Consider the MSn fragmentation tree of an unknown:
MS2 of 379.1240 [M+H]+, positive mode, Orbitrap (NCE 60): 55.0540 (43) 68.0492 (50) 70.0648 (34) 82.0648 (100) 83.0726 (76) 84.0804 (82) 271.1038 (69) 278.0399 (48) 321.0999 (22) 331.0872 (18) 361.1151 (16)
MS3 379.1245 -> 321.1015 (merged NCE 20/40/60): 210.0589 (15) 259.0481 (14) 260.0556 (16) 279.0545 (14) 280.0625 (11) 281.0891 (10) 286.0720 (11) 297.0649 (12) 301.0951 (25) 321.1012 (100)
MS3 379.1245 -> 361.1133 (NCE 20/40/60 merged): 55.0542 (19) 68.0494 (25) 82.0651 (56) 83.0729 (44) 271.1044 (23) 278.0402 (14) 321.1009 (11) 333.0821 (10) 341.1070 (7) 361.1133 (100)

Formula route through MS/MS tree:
C17H17F6N2O+ -(F2H4O)-> C17H13F4N2+
C17H17F6N2O+ -(H2O)-> C17H15F6N2+
Q: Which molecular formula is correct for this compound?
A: C17H16F6N2O
Q: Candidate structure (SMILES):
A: OC(c1cc(C(F)(F)F)nc2c(C(F)(F)F)cccc12)C1CCCCN1
Q: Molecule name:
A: mefloquine
